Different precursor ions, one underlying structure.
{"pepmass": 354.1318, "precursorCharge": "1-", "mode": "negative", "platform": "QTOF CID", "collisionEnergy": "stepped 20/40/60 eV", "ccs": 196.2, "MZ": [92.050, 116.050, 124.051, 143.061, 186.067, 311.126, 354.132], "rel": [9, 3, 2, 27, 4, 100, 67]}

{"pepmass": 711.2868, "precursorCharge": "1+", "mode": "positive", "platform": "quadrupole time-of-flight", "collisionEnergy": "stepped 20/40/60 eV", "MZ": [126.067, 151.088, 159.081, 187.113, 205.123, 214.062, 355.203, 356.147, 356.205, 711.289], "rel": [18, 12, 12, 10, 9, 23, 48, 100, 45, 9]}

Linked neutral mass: 355.1391 from 354.1318 as [M-H]-; 355.1398 from 711.2868 as [2M+H]+
Molecular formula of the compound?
C16H17N7O3
Identify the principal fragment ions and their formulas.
from the [M-H]- precursor, 311.126 C15H15N6O2-, 186.067 C10H8N3O-, 143.061 C9H7N2-
Give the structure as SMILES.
NC(=O)c1cc(C(=O)NCCCc2nc(=O)[nH][nH]2)nn1-c1ccccc1
